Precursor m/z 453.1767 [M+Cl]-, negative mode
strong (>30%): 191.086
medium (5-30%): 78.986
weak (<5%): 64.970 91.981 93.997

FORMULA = C18H34N4O3S2
RDBE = 4
GROUPS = tertiary amine, sulfonamide, urea, thioether, piperidine
SMILES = CS(=O)(=O)NCC1CCCCN1C(=O)NCC1(N2CCSCC2)CCCC1
INSTRUMENT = Orbitrap ID-X
COLLISION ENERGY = 60% (normalized)
